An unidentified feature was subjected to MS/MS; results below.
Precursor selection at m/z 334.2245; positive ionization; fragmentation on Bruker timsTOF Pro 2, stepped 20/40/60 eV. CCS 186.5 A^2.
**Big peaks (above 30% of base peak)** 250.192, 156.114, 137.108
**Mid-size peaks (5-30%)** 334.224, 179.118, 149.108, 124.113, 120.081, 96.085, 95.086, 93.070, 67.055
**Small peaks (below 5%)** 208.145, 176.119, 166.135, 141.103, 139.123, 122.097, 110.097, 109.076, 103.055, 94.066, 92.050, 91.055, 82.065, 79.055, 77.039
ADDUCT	[M+H]+
FORMULA	C17H27N5O2
SMILES	Cc1nc(C2(NCc3noc(C(C)(C)C)n3)CCCCCC2)no1
